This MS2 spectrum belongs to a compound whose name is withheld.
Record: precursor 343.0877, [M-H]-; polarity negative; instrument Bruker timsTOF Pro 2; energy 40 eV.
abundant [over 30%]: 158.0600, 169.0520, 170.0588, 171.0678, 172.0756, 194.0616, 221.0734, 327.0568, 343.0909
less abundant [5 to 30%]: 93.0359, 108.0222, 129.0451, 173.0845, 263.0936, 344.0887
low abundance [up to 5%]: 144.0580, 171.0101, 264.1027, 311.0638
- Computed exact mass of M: 344.0943
- Which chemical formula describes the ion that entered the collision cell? C16H15N4O3S-
- Exercise: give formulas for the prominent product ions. 327.0568 C15H11N4O3S-; 173.0845 C9H9N4-; 171.0678 C9H7N4-; 144.0580 C8H6N3-; 93.0359 C6H5O-
- Fragment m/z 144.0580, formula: C8H6N3-
- The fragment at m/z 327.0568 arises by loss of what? CH4
- Molecular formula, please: C16H16N4O3S
- RDBE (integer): 11
- Which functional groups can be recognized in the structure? methoxy, aniline nitrogen, sulfonamide, benzene ring, pyridine, pyrazole
- Report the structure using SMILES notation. COc1ccccc1S(=O)(=O)Nc1cc(-c2ccncc2)nn1C
